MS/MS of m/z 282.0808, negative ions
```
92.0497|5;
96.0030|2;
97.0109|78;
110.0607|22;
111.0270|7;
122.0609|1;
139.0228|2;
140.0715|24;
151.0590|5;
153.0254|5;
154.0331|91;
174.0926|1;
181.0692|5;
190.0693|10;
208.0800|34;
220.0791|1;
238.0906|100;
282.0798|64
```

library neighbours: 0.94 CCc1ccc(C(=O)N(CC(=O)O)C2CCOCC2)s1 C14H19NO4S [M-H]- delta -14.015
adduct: [M-H]-
candidate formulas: C13H17NO4S (+0.9 ppm), C12H15FN3O2P (-1.8 ppm), C14H10FN5O (+4.0 ppm), C9H16F2N3O3P (-5.9 ppm); 28 CHNOPSFCl formulas within 10 ppm
formula: C13H17NO4S
fragments: 238.0906 C12H16NO2S-, 208.0800 C11H14NOS-, 190.0693 C11H12NS-, 154.0331 C7H8NOS-, 153.0254 C7H7NOS-, 140.0715 C7H10NO2-, 110.0607 C6H8NO-, 97.0109 C5H5S-
smiles: Cc1ccc(C(=O)N(CC(=O)O)C2CCOCC2)s1
instrument: Bruker timsTOF Pro 2
collision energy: 20 eV
ccs: 181.1
